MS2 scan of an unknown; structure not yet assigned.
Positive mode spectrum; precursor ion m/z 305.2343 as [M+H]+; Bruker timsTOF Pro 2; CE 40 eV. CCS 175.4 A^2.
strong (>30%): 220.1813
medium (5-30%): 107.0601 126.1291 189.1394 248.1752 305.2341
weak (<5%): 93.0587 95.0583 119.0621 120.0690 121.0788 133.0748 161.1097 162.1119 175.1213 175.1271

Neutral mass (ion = [M+H]+): 305.2343 - 1.0073 = 304.2270 Da.
Accurate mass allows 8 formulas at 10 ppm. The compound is C17H28N4O (+2.3 ppm, 6 rings plus double bonds).
Fragment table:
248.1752 C14H22N3O+, loss of C3H7N
220.1813 C13H22N3+, loss of C4H7NO
189.1394 C12H17N2+, loss of C5H12N2O
175.1213 C11H15N2+, loss of C6H14N2O
126.1291 C8H16N+, loss of C9H13N3O
107.0601 C6H7N2+, loss of C11H22N2O
So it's CCC(N)C(=O)N(C)CCC1CCN(c2ccncc2)CC1, which fits C17H28N4O.
